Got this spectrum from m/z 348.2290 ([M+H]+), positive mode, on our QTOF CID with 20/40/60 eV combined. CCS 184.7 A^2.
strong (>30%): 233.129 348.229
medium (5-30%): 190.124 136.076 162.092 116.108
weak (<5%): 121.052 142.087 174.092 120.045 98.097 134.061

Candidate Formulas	C19H29N3O3 (+2.4 ppm), C18H34ClNO3 (-2.9 ppm), C19H29F4N (-5.4 ppm), C14H27F2N7O (-8.0 ppm), C16H30F5NO (-8.7 ppm); 19 CHNOPSFCl formulas within 10 ppm
Formula	C19H29N3O3
Fragments	233.129 C13H17N2O2+, 190.124 C12H16NO+, 174.092 C11H12NO+, 162.092 C10H12NO+, 142.087 C7H12NO2+, 136.076 C8H10NO+, 121.052 C7H7NO+, 116.108 C6H14NO+
Smiles	COc1ccccc1N1CCC(NC(=O)N2CCCC(CO)C2)CC1
